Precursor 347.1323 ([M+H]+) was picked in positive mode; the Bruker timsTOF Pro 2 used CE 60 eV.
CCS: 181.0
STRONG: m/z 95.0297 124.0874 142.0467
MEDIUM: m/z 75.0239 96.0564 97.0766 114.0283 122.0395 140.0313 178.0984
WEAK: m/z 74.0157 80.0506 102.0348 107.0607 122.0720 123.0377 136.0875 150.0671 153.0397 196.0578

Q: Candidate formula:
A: C17H16F2N4O2
Q: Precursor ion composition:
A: C17H17F2N4O2+
Q: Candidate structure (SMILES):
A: O=C1CC(C(=O)N2CCCc3n[nH]cc32)CN1c1ccc(F)cc1F
